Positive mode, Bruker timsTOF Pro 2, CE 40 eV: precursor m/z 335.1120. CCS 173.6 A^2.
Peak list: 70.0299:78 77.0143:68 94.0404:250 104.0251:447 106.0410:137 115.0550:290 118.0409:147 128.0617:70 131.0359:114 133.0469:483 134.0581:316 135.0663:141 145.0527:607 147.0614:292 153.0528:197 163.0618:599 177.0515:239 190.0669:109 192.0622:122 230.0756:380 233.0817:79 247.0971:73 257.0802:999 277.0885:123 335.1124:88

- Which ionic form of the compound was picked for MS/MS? [M+H]+
- MONOISOTOPIC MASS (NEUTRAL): 334.1041
- Formulas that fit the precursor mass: C18H17ClF2N2 (-0.3 ppm), C16H13F3N4O (+1.7 ppm), C15H18ClF3N2O (-3.7 ppm), C10H15F5N4O3 (-5.1 ppm), C11H16F2N6O2S (+7.1 ppm); 82 CHNOPSFCl formulas within 10 ppm
- What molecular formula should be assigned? C16H13F3N4O
- Major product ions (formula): 177.0515 C11H7F2+, 163.0618 C7H7N4O+, 94.0404 C4H4N3+
- Index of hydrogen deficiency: 11
- Structure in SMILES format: N#Cc1cnc(N2CC(O)CC2c2ccccc2C(F)(F)F)cn1
